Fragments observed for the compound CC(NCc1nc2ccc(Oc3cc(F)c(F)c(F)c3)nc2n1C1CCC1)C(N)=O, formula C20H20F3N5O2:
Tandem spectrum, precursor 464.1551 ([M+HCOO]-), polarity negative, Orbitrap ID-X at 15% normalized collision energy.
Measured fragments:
44.9978 (100), 398.0117 (6), 418.0233 (23), 418.1490 (14), 436.0340 (16)
